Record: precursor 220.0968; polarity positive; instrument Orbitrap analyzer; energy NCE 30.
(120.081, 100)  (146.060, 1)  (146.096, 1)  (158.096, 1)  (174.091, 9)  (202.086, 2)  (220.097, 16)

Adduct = [M+H]+
Formula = C12H13NO3
Precursor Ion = C12H14NO3+
Smiles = OC(=O)C1CC(=O)N(c2cccc(C)c2)C1
